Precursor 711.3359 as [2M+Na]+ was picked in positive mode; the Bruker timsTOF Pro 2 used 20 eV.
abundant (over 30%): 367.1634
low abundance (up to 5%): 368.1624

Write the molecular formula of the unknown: C19H24N2O4
Identify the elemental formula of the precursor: C38H48N4NaO8+
Fragment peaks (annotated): 367.1634 C19H24N2NaO4+
